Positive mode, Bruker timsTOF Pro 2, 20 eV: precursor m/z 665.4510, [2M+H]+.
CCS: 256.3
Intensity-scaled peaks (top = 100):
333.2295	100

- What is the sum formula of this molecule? C18H28N4O2
- Precursor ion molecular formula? C36H57N8O4+
